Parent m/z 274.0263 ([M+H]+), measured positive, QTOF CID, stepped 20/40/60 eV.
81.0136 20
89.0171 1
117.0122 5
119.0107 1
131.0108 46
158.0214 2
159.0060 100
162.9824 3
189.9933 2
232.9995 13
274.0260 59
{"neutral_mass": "273.0184", "formula": "C10H6F3N3OS", "precursor_ion": "C10H7F3N3OS+", "fragments": "159.0060 C7H2F3O+; 131.0108 C6H2F3+", "smiles": "Cc1nsc(NC(=O)c2c(F)ccc(F)c2F)n1"}
